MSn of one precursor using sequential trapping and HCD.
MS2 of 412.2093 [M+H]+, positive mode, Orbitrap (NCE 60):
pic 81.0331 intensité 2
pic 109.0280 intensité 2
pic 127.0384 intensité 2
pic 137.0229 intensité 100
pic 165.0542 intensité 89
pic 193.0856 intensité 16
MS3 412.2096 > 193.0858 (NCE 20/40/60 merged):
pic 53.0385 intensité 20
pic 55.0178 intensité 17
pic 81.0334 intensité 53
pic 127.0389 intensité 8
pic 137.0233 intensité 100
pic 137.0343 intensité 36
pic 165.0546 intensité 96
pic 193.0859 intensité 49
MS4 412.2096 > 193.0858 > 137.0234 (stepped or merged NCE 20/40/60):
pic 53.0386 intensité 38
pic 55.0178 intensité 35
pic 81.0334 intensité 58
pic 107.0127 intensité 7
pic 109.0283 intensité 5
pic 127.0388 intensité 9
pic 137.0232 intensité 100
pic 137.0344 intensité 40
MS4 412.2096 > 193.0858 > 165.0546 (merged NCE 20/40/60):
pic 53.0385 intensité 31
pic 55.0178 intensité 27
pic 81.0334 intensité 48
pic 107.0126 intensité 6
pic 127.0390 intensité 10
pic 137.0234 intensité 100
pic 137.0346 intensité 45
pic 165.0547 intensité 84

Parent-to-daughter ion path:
C20H26N7O3+ -(C9H13N7)-> C11H13O3+ -(C4H8)-> C7H5O3+
C20H26N7O3+ -(C9H13N7)-> C11H13O3+ -(C2H4)-> C9H9O3+
1. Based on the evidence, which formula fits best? C20H25N7O3
2. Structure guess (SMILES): CCOc1ccc(C(=O)N2CCN(c3ncnc4c3nnn4C)CC2)cc1OCC
